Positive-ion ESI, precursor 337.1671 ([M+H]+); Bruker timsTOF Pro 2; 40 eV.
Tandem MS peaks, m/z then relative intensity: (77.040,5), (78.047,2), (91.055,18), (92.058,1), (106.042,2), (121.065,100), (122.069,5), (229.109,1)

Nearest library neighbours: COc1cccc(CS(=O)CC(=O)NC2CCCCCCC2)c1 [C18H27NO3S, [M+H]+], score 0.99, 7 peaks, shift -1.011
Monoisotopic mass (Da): 336.1586
Anyone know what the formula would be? C19H20N4O2
Major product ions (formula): 121.065 C8H9O+; 91.055 C7H7+; 77.040 C6H5+
Propose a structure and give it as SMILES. n1c(-c2ccc(NCc3cccc(OC)c3)nc2)[nH]c(=O)c(C)c1C
